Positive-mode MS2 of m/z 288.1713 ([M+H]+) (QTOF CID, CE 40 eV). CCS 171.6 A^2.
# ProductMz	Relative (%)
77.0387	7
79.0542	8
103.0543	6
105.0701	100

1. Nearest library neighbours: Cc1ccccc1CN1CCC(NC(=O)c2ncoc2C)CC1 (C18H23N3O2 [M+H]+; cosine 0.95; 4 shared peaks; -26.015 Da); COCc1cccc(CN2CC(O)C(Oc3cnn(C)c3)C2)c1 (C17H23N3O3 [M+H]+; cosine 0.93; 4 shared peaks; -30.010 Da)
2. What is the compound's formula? C16H21N3O2
3. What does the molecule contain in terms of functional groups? amide; tertiary amine; benzene ring
4. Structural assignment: Cc1ccc(CN(C)C(C)C(=O)Nc2cc(C)no2)cc1
